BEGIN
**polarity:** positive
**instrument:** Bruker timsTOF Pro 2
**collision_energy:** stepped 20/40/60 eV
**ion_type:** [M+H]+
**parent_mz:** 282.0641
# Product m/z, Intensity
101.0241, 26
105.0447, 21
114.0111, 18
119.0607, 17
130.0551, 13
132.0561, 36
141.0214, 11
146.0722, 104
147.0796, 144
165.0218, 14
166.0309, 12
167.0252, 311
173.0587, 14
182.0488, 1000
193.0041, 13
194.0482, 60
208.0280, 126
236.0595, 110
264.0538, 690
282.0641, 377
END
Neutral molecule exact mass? 281.0567. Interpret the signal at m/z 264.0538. C12H11ClN3O2+. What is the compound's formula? C12H12ClN3O3. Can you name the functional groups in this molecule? carboxylic acid; amide; benzene ring; imidazole; aryl chloride. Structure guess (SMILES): Cn1c(NC(=O)CCC(=O)O)nc2cc(Cl)ccc21.
